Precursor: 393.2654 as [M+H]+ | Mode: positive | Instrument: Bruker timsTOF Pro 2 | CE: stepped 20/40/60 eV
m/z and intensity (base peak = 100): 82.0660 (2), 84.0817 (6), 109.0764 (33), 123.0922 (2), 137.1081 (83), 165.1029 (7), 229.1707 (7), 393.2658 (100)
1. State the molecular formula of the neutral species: C24H32N4O
2. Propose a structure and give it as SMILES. c12cccc(CC)c1[nH]cc2C1CCN(C(=O)Cc2c(C)nn(CC)c2C)CC1
